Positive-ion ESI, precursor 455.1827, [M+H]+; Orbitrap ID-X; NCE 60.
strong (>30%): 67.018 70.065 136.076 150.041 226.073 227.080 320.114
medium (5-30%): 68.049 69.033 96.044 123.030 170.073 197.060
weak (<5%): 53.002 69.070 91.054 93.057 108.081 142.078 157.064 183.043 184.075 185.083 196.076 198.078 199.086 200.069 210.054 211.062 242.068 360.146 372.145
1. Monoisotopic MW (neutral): 454.1753
2. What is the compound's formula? C25H22N6O3
3. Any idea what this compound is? Tirabrutinib
4. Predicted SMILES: CC#CC(=O)N1CCC(n2c(=O)n(-c3ccc(Oc4ccccc4)cc3)c3c(N)ncnc32)C1
